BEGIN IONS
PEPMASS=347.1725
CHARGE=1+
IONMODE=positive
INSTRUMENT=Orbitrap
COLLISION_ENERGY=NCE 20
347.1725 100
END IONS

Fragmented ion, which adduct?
[M+H]+
Neutral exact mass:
346.1654
Formulas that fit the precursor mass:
C18H18N8 (-0.6 ppm), C17H22N4O4 (+3.2 ppm), C13H27FO9 (+3.8 ppm); 26 CHNOPSFCl formulas within 5 ppm
So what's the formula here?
C18H18N8
